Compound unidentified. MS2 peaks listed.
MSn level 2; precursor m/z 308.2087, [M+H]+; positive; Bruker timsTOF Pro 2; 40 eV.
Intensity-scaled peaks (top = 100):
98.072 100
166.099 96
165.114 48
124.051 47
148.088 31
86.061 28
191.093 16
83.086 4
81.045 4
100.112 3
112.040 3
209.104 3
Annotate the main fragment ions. 166.099 C8H12N3O+, 165.114 C8H13N4+, 98.072 C4H8N3+. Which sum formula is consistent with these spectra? C15H25N5O2. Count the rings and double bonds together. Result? 6. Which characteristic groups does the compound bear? amide, urea, pyrazole. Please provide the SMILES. c1cc(NC(=O)CCCNC(=O)NC2CCCCC2)nn1C.
